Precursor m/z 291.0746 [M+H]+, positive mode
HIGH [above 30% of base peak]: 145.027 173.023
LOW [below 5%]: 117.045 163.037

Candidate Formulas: C15H9F3N2O (+2.2 ppm), C12H10N4O5 (+7.6 ppm), C11H16Cl2N4O (-9.6 ppm); 57 CHNOPSFCl formulas within 10 ppm
Formula: C15H9F3N2O
Smiles: N#Cc1cccc(NC(=O)c2ccc(C(F)(F)F)cc2)c1
Instrument: Bruker timsTOF Pro 2
Collision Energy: 40 eV
Ccs: 169.3
